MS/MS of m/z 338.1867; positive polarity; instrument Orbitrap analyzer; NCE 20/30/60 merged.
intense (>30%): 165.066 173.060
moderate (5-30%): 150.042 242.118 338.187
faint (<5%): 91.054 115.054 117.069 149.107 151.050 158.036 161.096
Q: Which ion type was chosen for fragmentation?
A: [M+H]+
Q: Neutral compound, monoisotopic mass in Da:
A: 337.1790
Q: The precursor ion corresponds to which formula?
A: C20H24N3O2+
Q: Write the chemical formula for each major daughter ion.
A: 242.118 C15H16NO2+, 173.060 C11H9O2+, 149.107 C9H13N2+, 115.054 C9H7+, 91.054 C7H7+
Q: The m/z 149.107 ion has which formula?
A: C9H13N2+
Q: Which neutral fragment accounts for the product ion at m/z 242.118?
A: C5H8N2
Q: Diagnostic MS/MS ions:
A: 91.054 = benzyl/tropylium
Q: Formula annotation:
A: C20H23N3O2
Q: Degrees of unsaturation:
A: 11
Q: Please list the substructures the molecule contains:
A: amide; benzene ring; pyrrolidine; furan; pyrazole
Q: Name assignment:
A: 4-[1-(5-ethyl-1-benzofuran-3-carbonyl)pyrrolidin-2-yl]-1,3-dimethyl-1H-pyrazole
Q: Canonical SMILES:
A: CCc1ccc2occ(C(=O)N3CCCC3c3cn(C)nc3C)c2c1
